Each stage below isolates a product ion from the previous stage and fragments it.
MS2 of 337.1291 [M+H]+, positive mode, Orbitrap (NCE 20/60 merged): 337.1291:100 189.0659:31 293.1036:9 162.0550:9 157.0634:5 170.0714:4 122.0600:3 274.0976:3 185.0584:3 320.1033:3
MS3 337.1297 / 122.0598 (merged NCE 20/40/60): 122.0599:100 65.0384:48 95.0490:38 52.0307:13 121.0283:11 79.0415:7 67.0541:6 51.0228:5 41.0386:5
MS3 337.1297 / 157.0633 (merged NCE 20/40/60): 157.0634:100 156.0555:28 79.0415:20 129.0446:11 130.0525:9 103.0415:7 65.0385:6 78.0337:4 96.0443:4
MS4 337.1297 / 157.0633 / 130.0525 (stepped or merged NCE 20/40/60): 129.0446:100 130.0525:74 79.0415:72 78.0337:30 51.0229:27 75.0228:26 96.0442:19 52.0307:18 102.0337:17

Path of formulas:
C18H17N4O3+, minus C11H9N3O2 gives C7H8NO+
C18H17N4O3+, minus C9H10NO3 gives C9H7N3+, minus CHN gives C8H6N2+
Q: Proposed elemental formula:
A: C18H16N4O3
Q: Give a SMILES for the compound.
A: COc1ccc(Nc2nccc(Nc3cccc(C(=O)O)c3)n2)cc1
